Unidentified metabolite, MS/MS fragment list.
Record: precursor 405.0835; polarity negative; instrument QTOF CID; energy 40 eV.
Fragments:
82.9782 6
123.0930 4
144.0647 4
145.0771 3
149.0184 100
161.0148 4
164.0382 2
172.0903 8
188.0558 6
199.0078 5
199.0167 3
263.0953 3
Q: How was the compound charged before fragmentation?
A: [M-H]-
Q: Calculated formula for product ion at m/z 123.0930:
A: C7H11N2-
Q: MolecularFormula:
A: C18H16F2N4O3S
Q: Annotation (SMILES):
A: COC(=O)C(NC(=O)Cn1c(SC(F)F)nc2ccccc21)c1ccccn1
